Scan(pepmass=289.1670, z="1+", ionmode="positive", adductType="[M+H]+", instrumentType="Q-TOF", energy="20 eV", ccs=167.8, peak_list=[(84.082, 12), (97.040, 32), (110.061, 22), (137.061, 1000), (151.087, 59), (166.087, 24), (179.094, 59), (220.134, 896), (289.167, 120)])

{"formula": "C15H20N4O2", "smiles": "CCc1oc(C(=O)N2CCC(n3ccnn3)CC2)cc1C"}
